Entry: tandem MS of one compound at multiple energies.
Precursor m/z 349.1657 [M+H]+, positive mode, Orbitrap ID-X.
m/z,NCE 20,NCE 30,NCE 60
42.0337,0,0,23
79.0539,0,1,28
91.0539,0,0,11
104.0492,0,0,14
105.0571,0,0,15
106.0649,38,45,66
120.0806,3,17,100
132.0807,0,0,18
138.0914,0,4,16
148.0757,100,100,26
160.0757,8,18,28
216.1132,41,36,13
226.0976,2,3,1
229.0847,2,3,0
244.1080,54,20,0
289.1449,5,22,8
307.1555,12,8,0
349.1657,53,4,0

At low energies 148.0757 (C9H10NO+) dominates the spectrum; 120.0806 (C8H10N+) does so at high energies.
FORMULA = C20H20N4O2
CLASS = Organoheterocyclic compounds > Pyrrolidines > Phenylpyrrolidines
SMILES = CN(C)c1cccc(-c2nc(C3CC(=O)N(c4ccccc4)C3)no2)c1
